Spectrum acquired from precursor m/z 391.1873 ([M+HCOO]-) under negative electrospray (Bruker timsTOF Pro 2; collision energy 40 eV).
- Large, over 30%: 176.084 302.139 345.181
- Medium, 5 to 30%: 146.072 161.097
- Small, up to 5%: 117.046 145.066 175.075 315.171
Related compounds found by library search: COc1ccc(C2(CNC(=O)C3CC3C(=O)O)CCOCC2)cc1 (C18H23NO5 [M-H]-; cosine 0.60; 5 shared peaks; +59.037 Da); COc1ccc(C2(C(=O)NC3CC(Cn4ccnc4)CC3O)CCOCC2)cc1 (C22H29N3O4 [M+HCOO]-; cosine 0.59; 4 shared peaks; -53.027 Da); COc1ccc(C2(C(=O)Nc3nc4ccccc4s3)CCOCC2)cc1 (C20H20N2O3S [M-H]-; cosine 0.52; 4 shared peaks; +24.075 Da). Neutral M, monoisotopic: 346.1893. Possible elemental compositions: C19H26N2O4 (-0.5 ppm), C12H23FN8O3 (+4.0 ppm), C18H31ClO4 (-5.7 ppm); 39 CHNOPSFCl formulas within 10 ppm. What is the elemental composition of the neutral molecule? C19H26N2O4. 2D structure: COc1ccc(C2(CNC(=O)C3CC(=O)N(C)C3)CCOCC2)cc1.
